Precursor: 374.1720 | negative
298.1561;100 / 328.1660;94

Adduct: [M+HCOO]-
Neutral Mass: 329.1739
Formula: C18H23N3O3
Fragments: 328.1660 C18H22N3O3-, 298.1561 C17H20N3O2-
Groups: amide; alcohol; benzene ring; pyrazole
Smiles: Cn1cc(C(=O)NC(CO)c2ccccc2)c(C2CCOCC2)n1
Instrument: Bruker timsTOF Pro 2
Collision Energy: 20 eV
Ccs: 196.4
